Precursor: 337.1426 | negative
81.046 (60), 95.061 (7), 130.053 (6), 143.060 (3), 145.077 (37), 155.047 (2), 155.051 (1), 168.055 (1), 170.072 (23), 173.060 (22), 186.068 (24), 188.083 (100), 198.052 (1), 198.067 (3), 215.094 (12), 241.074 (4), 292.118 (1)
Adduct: [M-H]-
Neutral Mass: 338.1491
Candidate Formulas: C14H27FN2O2S2 (+0.2 ppm), C16H22F4O3 (-1.9 ppm), C17H18N6O2 (+2.2 ppm), C17H26N2OS2 (+3.6 ppm); 55 CHNOPSFCl formulas within 10 ppm
Formula: C17H18N6O2
Fragments: 241.074 C12H9N4O2-; 215.094 C11H11N4O-; 188.083 C10H10N3O-; 186.068 C10H8N3O-; 170.072 C10H8N3-; 95.061 C5H7N2-; 81.046 C4H5N2-
Smiles: CCn1cc(C(=O)Nc2cc(C(N)=O)ccc2-n2cc(C)cn2)cn1
Instrument: Bruker timsTOF Pro 2
Collision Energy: 40 eV
Ccs: 185.8
